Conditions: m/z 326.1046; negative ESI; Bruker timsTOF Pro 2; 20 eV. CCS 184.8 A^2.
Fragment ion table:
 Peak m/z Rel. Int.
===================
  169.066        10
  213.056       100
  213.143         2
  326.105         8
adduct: [M-H]-
neutral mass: 327.1107
candidate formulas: C9H19F2N7S2 (+2.2 ppm), C18H17NO5 (+3.7 ppm), C12H26NO3PS2 (+8.3 ppm), C11H14FN7O4 (+8.4 ppm); 47 CHNOPSFCl formulas within 10 ppm
formula: C18H17NO5
smiles: O=C(O)C1COCCN1C(=O)c1ccc(Oc2ccccc2)cc1
